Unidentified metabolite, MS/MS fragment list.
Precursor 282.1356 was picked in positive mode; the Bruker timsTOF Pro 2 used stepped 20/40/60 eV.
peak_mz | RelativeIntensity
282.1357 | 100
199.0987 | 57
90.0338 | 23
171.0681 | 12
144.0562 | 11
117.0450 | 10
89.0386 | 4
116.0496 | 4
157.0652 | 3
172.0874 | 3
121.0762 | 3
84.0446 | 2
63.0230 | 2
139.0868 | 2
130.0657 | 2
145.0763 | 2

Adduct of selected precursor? [M+H]+
What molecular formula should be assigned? C15H15N5O
Write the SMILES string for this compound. CCc1nc(C)cc(Oc2ccc(-n3cncn3)cc2)n1
What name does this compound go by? 2-ethyl-4-methyl-6-[4-(1H-1,2,4-triazol-1-yl)phenoxy]pyrimidine
